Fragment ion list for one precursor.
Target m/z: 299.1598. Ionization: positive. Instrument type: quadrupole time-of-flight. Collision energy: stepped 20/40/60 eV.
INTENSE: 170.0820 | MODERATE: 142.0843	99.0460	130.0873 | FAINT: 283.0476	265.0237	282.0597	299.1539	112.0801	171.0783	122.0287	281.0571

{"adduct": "[M+H]+", "formula": "C14H22N2O5", "smiles": "CN(CC(=O)N1CCCC(C(=O)O)C1)C(=O)C1CCOC1"}
